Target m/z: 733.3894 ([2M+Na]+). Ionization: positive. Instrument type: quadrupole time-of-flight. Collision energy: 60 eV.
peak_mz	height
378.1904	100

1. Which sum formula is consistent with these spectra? C19H25N5O2
2. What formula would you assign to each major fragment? 378.1904 C19H25N5NaO2+
